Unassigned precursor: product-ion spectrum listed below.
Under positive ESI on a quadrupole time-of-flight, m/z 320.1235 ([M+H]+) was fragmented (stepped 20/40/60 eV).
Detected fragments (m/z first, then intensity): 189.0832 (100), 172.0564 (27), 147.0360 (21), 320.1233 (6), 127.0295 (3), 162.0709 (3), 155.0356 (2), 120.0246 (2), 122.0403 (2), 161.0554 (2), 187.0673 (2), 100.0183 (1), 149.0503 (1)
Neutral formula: C16H18FN3OS. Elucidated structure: N#Cc1c(F)cccc1N1CCCC1C(=O)N1CCSCC1.
